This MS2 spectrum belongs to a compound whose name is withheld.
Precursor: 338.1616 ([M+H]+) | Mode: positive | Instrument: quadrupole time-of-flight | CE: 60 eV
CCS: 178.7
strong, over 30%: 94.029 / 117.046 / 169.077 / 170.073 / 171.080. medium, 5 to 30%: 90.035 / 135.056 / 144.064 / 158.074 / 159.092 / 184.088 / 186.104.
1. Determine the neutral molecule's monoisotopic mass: 337.1539
2. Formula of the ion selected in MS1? C18H20N5O2+
3. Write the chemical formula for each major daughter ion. 169.077 C11H9N2+; 117.046 C7H5N2+; 94.029 C5H4NO+
4. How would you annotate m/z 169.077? C11H9N2+
5. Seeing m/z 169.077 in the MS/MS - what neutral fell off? C7H11N3O2
6. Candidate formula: C18H19N5O2
7. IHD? 12
8. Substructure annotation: amide, aniline nitrogen, nitrile, pyridine, pyrrolidine
9. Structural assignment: CNC(=O)c1cc(OC2CCN(c3nccc(C)c3C#N)C2)ccn1
